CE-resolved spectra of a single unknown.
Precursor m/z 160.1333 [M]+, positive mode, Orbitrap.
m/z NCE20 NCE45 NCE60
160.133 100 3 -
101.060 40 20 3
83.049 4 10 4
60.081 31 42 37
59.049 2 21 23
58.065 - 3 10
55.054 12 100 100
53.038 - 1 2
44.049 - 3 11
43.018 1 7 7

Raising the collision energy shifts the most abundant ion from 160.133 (C8H18NO2+) to 55.054 (C4H7+).
{"formula": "C8H18NO2+", "class": "Lipids and lipid-like molecules > Fatty Acyls", "name": "delta-Valerobetaine", "smiles": "C[N+](C)(C)CCCCC(=O)O"}
